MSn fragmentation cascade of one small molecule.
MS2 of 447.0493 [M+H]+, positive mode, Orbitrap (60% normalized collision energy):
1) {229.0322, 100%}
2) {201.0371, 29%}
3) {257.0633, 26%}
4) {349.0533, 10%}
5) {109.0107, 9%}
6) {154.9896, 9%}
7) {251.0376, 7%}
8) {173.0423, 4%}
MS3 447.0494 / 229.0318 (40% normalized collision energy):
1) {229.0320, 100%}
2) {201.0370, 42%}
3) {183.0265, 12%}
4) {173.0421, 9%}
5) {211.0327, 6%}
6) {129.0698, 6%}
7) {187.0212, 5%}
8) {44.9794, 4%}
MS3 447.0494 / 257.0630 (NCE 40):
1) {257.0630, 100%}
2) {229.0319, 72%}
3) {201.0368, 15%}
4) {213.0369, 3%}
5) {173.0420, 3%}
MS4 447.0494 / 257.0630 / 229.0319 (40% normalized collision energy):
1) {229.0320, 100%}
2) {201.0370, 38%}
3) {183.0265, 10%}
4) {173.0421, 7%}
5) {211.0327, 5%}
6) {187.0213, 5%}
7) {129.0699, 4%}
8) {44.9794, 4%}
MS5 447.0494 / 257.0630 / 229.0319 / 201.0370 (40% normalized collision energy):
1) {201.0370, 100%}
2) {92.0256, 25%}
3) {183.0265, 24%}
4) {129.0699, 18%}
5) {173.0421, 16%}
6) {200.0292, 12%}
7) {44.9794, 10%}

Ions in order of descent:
C22H20ClO4S2+, minus C9H11ClO2S gives C13H9O2S+
C22H20ClO4S2+, minus C7H7ClO2S gives C15H13O2S+, minus C2H4 gives C13H9O2S+, minus CO gives C12H9OS+
FORMULA: C22H19ClO4S2
CLASS: Benzenoids > Benzene and substituted derivatives > Benzenesulfonyl compounds
NAME: Benzobicyclon
SMILES: CS(=O)(=O)c1ccc(C(=O)C2=C(Sc3ccccc3)C3CCC(C3)C2=O)c(Cl)c1
